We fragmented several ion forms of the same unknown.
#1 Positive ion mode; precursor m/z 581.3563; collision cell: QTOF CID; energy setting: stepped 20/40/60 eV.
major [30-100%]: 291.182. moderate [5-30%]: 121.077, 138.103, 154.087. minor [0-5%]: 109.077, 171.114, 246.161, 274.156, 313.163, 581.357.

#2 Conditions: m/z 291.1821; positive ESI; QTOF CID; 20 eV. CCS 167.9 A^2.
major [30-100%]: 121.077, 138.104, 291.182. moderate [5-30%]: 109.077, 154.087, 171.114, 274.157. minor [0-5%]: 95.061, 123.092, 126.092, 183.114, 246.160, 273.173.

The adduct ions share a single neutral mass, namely 290.1745 from 581.3563 as [2M+H]+; 290.1748 from 291.1821 as [M+H]+.
formula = C15H22N4O2
fragments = from the [2M+H]+ precursor, 291.182 C15H23N4O2+; 171.114 C8H15N2O2+; 154.087 C8H12NO2+; 138.103 C7H12N3+; 121.077 C7H9N2+
smiles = CCC1CC(C(=O)N2CCCc3n[nH]cc3C2)CC(=O)N1
